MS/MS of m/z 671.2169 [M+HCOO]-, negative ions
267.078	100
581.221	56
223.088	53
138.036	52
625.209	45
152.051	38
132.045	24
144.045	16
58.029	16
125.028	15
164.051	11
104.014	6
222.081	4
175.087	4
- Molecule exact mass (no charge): 626.2188
- What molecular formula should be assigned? C31H32F2N4O8
- Top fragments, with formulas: 625.209 C31H31F2N4O8-; 581.221 C30H31F2N4O6-; 267.078 C15H11N2O3-; 223.088 C14H11N2O-; 152.051 C8H7FNO-; 138.036 C7H5FNO-; 132.045 C8H6NO-; 58.029 C2H4NO-
- Losses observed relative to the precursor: CH2O2 (formic acid from the adduct) to 625.209
- Key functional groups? carboxylic acid; amide; alcohol; aniline nitrogen; carbamate; benzene ring; pyridine
- Elucidated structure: CC(=O)NCC1CN(c2ccc(OCC3(O)CCN(c4cc5c(cc4F)c(=O)c(C(=O)O)cn5C4CC4)CC3)c(F)c2)C(=O)O1
- Instrument: Orbitrap ID-X
- Energy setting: stepped or merged NCE 15/20/60
